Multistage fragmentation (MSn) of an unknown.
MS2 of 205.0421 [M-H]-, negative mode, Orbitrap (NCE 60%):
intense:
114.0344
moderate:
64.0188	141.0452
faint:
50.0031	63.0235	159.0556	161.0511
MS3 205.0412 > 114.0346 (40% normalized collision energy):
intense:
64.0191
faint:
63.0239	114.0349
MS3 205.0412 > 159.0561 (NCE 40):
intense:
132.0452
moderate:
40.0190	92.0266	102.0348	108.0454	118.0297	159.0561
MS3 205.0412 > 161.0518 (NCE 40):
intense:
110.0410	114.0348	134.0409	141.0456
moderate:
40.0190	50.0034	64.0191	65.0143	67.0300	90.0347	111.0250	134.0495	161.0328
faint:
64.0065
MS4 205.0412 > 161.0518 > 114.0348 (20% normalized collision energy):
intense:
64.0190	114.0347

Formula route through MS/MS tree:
C10H6FN2O2- -(CO2)-> C9H6FN2- -(CH2FN)-> C8H4N-
Molecular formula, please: C10H7FN2O2. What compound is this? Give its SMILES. O=C(O)c1ccc(-n2cccn2)c(F)c1. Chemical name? 3-fluoro-4-(1H-pyrazol-1-yl)benzoic acid.
